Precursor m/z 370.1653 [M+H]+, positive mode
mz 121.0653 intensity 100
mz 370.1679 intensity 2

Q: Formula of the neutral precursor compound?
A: C21H23NO5
Q: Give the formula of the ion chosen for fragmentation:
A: C21H24NO5+
Q: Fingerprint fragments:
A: 121.0653 = methoxybenzyl
Q: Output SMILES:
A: C(c1ccc(OC)cc1)N1CC2c3ccc(OC)cc3OCC2(C(=O)O)C1
Q: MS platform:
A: Orbitrap ID-X
Q: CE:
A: NCE 20%
